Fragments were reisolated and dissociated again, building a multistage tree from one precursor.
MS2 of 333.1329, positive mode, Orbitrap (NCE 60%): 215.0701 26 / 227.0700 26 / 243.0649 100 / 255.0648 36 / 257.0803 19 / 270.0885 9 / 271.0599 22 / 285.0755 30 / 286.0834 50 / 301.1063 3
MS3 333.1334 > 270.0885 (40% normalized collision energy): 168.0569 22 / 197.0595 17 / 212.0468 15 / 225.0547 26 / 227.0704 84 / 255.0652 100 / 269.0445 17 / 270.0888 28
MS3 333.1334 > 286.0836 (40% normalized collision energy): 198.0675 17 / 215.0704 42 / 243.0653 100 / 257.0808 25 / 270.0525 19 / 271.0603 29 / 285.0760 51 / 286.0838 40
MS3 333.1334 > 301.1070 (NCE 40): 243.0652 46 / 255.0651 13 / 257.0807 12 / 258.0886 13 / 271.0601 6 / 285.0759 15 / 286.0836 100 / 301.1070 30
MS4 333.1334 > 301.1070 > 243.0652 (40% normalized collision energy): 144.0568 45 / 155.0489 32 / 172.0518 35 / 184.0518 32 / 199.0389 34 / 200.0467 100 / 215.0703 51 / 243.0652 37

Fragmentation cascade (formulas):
C18H21O6+ -(C2H7O2)-> C16H14O4+
C18H21O6+ -(C2H7O)-> C16H14O5+
C18H21O6+ -(CH4O)-> C17H17O5+ -(C3H6O)-> C14H11O4+
{"adduct": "[M+H]+", "formula": "C18H20O6", "smiles": "COC(=O)c1ccc(OC)c(-c2c(OC)cc(OC)cc2OC)c1"}
